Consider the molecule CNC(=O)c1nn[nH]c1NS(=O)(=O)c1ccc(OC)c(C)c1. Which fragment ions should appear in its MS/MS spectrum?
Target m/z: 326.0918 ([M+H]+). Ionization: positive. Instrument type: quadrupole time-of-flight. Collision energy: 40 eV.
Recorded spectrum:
- 77.0391 | 20 "C6H5+";
- 91.0546 | 100 "C7H7+";
- 93.0703 | 5 "C7H9+";
- 105.0338 | 4 "C7H5O+";
- 106.0416 | 13;
- 109.0653 | 2 "C7H9O+";
- 121.0653 | 55 "C8H9O+";
- 137.0602 | 29;
- 149.0715 | 15;
- 169.0324 | 3 "C8H9O2S+";
- 185.0273 | 15 "C8H9O3S+"
